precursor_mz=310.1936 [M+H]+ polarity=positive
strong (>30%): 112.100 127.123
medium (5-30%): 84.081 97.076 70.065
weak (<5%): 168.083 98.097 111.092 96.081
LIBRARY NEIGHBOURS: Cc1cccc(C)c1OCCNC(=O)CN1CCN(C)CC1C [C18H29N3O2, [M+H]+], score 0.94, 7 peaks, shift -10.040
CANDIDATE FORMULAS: C13H25F2N3O3 (-0.2 ppm), C16H24FN3O2 (+3.5 ppm), C15H32ClNOS (-9.7 ppm); 17 CHNOPSFCl formulas within 10 ppm
FORMULA: C16H24FN3O2
SMILES: N1(C)CCN(CC(=O)NCCOc2cccc(F)c2)C(C)C1
INSTRUMENT: Bruker timsTOF Pro 2
COLLISION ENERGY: 40 eV
CCS: 171.3
